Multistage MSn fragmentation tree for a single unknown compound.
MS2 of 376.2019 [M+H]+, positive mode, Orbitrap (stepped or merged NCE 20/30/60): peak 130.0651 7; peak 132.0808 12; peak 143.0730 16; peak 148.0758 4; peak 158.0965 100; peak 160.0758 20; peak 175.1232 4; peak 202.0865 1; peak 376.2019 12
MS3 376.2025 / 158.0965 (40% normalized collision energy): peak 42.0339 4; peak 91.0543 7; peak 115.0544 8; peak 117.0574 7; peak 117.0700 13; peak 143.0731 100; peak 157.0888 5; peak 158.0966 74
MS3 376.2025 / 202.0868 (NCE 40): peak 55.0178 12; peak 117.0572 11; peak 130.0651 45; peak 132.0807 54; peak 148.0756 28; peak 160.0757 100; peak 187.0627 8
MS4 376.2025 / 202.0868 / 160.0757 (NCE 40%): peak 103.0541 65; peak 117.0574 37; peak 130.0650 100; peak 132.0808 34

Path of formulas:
C23H26N3O2+, minus C12H14N2O2 gives C11H12N+
C23H26N3O2+, minus C11H14N2 gives C12H12NO2+, minus C2H2O gives C10H10NO+
Q: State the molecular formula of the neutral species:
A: C23H25N3O2
Q: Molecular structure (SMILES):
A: COc1cccc2ccn(CCC(=O)NCCc3cn(C)c4ccccc34)c12
